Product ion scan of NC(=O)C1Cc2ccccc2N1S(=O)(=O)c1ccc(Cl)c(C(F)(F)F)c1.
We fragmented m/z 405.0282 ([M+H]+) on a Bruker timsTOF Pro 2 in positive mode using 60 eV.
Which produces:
Intense, > 30 %: 118.0656 [C8H8N+]
Moderate, 5–30 %: 91.0543 [C7H7+] 178.9877 [C7H3ClF3+]
Faint, ≤ 5 %: 117.0577 [C8H7N+]
